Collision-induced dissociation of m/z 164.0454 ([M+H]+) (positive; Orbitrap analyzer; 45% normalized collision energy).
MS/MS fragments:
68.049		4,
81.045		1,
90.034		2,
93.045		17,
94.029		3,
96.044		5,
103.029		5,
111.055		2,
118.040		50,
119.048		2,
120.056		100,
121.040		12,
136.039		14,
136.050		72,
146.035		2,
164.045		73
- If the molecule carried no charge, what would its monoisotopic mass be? 163.0382
- Assign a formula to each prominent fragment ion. 136.050 C6H6N3O+, 120.056 C6H6N3+, 118.040 C6H4N3+, 103.029 C6H3N2+
- What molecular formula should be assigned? C7H5N3O2
- Ring/double-bond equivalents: 7
- Elucidated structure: c12nc[nH]c1cc(C(=O)O)cn2
- Library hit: 3H-IMIDAZO[4,5-B]PYRIDINE-6-CARBOXYLIC ACID
